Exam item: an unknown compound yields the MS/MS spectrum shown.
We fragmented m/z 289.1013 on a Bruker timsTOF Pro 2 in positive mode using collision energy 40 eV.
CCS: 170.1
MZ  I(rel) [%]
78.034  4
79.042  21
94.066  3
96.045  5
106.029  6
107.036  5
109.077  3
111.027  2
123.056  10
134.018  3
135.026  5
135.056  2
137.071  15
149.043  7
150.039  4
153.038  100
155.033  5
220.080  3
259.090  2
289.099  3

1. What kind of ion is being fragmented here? [M+H]+
2. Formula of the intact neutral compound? C15H16N2O2S
3. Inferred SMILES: CC1(CNC(=O)c2ccncc2)OCCc2sccc21
